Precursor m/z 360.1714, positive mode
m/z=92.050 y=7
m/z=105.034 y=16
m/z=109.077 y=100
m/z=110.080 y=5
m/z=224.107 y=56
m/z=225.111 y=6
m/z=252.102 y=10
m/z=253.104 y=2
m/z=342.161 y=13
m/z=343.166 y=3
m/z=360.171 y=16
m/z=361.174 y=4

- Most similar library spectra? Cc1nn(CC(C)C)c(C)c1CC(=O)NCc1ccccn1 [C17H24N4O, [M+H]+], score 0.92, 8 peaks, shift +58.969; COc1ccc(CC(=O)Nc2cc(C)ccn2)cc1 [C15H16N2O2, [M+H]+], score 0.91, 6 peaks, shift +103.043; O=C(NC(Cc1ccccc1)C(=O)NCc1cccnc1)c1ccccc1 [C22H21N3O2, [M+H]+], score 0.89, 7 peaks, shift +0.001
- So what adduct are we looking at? [M+H]+
- Chemical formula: C22H21N3O2
- Suggested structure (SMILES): O=C(NC(Cc1ccccc1)C(=O)NCc1ccccn1)c1ccccc1
- Name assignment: 3-phenyl-2-(phenylformamido)-N-[(pyridin-2-yl)methyl]propanamide
- Instrument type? Bruker timsTOF Pro 2
- Collision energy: 20 eV
- CCS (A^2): 188.1
